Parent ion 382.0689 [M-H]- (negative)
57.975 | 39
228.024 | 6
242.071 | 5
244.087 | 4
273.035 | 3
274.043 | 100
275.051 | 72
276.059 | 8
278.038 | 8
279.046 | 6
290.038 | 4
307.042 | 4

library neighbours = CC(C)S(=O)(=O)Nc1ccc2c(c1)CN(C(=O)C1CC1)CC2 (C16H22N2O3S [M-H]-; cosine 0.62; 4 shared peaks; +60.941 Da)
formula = C19H17N3O2S2
fragments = 274.043 C16H8N3S-
groups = sulfone; aniline nitrogen; benzene ring; pyridine; thiazole
smiles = CC(C)S(=O)(=O)c1ccc2nccc(Nc3ccc4scnc4c3)c2c1
instrument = Orbitrap ID-X
collision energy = NCE 60
